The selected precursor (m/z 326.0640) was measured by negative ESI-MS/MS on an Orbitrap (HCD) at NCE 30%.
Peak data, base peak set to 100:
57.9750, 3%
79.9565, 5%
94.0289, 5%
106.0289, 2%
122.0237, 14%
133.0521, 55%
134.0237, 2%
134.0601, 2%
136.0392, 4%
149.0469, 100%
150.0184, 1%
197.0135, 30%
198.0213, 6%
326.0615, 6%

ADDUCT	[M-H]-
FORMULA	C13H17N3O3S2
SMILES	CCSC1=NCCN1S(=O)(=O)c1ccc(NC(C)=O)cc1
